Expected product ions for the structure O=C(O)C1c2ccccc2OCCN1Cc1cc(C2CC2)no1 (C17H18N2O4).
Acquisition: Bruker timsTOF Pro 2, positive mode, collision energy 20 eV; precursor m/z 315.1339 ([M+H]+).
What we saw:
122.0598 : 0.037 C7H8NO+
163.0868 : 0.026 C9H11N2O+
165.1021 : 0.224 C9H13N2O+
178.0864 : 0.021 C10H12NO2+
206.0811 : 0.111 C11H12NO3+
269.1284 : 1.000 C16H17N2O2+
315.1337 : 0.449 C17H19N2O4+
